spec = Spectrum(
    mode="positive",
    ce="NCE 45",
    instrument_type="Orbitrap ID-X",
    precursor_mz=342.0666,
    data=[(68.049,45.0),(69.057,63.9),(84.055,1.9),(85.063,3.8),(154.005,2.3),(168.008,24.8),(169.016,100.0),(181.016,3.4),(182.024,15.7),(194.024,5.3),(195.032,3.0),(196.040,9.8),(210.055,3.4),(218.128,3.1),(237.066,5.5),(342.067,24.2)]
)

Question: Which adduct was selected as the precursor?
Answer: [M+H]+
Question: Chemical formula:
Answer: C14H16ClN3O3S
Question: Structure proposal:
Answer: O=S(=O)(C1CC1)N1CCN(c2nc3cc(Cl)ccc3o2)CC1
